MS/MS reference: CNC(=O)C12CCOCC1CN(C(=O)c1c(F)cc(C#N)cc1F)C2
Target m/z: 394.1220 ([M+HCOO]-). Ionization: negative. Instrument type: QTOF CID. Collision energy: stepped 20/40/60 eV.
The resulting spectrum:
peakList = {
    348.1175: 37,
    328.1116: 12,
    138.0166: 100,
    118.0102: 30
}
